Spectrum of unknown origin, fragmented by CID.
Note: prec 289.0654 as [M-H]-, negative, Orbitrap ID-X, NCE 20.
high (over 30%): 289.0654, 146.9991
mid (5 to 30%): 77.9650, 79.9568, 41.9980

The [M-H]- assignment implies a neutral mass of 289.0654 + 1.0073 = 290.0727 Da.
For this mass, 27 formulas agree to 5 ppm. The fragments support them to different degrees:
C14H14N2O3S +0.6 ppm, 100%
C11H15FN2O4S -3.4 ppm, 100%
C8H15N6O2PS +4.1 ppm, 90%
Tie-break: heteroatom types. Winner C14H14N2O3S (+0.6 ppm, RDBE 9); runner-up C11H15FN2O4S needs more element kinds.
Proposed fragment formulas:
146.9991 C4H5NO3S-, loss of C10H8N
79.9568 O3S-, loss of C14H13N2
77.9650 NO2S-, loss of C14H13NO
41.9980 CNO-, loss of C13H13NO2S; cyanate
Annotated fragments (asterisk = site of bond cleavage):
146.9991 *S(=O)(=O)NC(=O)C1CC1
77.9650 *NS(*)(=O)=O
The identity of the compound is O=S(=O)(Cc1cccc2cccnc12)NC(=O)C1CC1, formula C14H14N2O3S.
